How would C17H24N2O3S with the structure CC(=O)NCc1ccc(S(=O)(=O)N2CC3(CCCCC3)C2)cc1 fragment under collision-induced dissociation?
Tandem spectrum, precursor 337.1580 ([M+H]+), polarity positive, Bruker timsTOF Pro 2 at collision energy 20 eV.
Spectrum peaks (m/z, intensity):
109.1015:10[C8H13+] 148.0761:17[C9H10NO+] 164.0710:11 212.0378:62[C9H10NO3S+] 214.1596:8 230.0486:6 241.0646:47[C10H13N2O3S+] 337.1587:100[C17H25N2O3S+]
